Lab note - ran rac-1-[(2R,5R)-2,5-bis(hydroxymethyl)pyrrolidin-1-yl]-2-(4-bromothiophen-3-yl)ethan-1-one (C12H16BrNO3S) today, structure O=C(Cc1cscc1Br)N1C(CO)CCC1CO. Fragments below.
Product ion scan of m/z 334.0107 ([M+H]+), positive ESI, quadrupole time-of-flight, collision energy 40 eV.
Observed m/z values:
  [69.0711:2] [C5H9+]
  [77.0398:3] [C6H5+]
  [79.0542:5] [C6H7+]
  [96.0037:3] [C5H4S+]
  [96.0811:5] [C6H10N+]
  [114.0916:33] [C6H12NO+]
  [132.1019:76] [C6H14NO2+]
  [174.9215:100] [C5H4BrS+]
CCS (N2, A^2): 161.3
